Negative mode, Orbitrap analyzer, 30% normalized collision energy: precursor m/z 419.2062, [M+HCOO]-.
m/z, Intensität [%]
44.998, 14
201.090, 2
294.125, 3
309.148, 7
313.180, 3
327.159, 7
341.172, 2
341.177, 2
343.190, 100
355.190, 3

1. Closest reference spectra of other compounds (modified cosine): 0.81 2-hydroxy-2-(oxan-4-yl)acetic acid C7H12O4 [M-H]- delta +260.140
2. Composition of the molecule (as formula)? C22H30O5
3. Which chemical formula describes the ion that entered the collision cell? C23H31O7-
4. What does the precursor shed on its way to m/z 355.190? CH4O3
5. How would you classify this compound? Steroids and steroid derivatives / Hydroxysteroids
6. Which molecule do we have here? methylprednisolone
7. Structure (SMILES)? O=C1C=CC2(C)C(=C1)C(C)CC1C2C(O)CC2(C)C1CCC2(O)C(=O)CO
